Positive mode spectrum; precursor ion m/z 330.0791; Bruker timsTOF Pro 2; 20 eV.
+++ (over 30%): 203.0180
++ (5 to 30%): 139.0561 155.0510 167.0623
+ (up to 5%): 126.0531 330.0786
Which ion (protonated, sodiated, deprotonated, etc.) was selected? [M+H]+. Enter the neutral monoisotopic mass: 329.0709. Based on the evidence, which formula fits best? C12H15F4NO3S. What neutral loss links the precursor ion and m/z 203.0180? C4H8F3N. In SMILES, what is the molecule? COc1ccc(S(=O)(=O)N(C)CCC(F)(F)F)c(C)c1F.
